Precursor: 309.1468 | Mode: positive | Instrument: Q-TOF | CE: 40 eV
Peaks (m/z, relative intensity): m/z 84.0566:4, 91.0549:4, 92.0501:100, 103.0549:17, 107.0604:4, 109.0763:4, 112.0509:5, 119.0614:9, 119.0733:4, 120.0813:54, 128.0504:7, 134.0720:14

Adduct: [M+H]+
Neutral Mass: 308.1386
Precursor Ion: C16H17N6O+
Fragments: 128.0504 C9H6N+, 120.0813 C8H10N+, 119.0733 C8H9N+, 119.0614 C7H7N2+, 109.0763 C6H9N2+, 103.0549 C8H7+, 92.0501 C6H6N+, 91.0549 C7H7+
Diagnostic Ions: 91.0549 = benzyl/tropylium
Formula: C16H16N6O
Rdbe: 12
Groups: amide; benzene ring; pyridine
Smiles: c1cccc(CC(C(=O)NCc2ccccn2)n2cnnn2)c1
